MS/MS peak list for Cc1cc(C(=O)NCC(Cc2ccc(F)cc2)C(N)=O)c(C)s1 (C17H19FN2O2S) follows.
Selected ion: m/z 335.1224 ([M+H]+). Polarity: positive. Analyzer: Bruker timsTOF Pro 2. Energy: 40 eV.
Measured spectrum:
STRONG: [139.022]
MEDIUM: [111.027 [C6H7S+]]
WEAK: [141.018	135.061 [C9H8F+]]
